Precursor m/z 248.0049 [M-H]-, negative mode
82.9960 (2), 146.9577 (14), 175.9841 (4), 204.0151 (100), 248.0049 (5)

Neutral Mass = 249.0129
Formula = C8H11NO4S2
Precursor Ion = C8H10NO4S2-
Fragments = 204.0151 C7H10NO2S2-, 175.9841 C5H6NO2S2-, 146.9577 C4H3O2S2-
Rdbe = 4
Smiles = CCN(C)S(=O)(=O)c1csc(C(=O)O)c1
Instrument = Orbitrap ID-X
Collision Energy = NCE 20%
